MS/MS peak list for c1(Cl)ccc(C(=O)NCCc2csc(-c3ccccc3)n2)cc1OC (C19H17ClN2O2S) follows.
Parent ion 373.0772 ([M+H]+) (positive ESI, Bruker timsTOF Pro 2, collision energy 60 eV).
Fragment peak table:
30-100%: 77.0392 [C6H5+],111.0001 [C6H4Cl+],125.9872 [C6H3ClO+],141.0107 [C7H6ClO+],169.0074
5-30%: 75.0237 [C6H3+],85.0114,104.0501 [C7H6N+],113.0158 [C6H6Cl+],139.0062,188.0534 [C11H10NS+]
0-5%: 74.0156 [C6H2+]
